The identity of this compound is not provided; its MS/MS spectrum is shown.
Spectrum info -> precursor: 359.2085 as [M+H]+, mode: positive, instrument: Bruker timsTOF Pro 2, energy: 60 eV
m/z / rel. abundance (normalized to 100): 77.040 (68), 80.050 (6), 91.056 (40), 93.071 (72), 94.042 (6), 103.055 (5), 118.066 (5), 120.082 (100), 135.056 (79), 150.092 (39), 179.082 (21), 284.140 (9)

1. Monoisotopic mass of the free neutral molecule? 358.2005
2. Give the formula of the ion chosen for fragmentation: C19H27N4O3+
3. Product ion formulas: 179.082 C9H11N2O2+; 150.092 C9H12NO+; 135.056 C7H7N2O+; 120.082 C8H10N+; 91.056 C7H7+
4. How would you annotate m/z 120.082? C8H10N+
5. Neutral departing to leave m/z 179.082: C10H16N2O
6. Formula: C19H26N4O3
7. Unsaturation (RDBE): 9
8. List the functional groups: amide, methoxy, pyridine, pyrazole
9. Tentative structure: COc1c(C)cnc(CN(C)C(=O)c2n[nH]c3c2CC(C)OC3C)c1C
